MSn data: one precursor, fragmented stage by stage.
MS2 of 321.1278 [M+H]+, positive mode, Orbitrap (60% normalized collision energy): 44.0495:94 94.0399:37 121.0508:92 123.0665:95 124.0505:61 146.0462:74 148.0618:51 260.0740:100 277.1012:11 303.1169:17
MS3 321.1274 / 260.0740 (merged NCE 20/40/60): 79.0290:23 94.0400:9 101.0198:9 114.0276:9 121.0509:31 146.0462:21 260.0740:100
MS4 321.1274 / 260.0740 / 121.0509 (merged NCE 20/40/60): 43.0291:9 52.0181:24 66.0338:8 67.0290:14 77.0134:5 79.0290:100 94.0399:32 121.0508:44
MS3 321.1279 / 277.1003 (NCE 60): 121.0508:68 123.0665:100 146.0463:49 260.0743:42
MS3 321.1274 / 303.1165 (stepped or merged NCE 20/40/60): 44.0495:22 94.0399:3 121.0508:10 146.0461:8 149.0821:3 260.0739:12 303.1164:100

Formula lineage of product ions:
C14H15F2N6O+, minus C2H7NO gives C12H8F2N5+
C14H15F2N6O+, minus C2H4O gives C12H11F2N6+
C14H15F2N6O+, minus H2O gives C14H13F2N6+
formula	C14H14F2N6O
smiles	Cn1ncc2c(NCCO)nc(Nc3ccc(F)c(F)c3)nc21
